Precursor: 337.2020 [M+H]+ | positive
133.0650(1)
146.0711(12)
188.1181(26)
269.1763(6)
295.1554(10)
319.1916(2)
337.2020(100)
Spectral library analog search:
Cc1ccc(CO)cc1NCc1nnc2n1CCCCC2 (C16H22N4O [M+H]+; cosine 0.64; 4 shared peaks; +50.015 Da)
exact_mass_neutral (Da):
336.1950
Formula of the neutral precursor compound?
C20H24N4O
Compound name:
3,5-DIMETHYL-N-{2-[3-(PROPAN-2-YL)-3H-IMIDAZO[4,5-B]PYRIDIN-2-YL]ETHYL}BENZAMIDE
What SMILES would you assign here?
Cc1cc(C)cc(C(=O)NCCc2nc3cccnc3n2C(C)C)c1
Instrument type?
Orbitrap ID-X
CE:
NCE 20
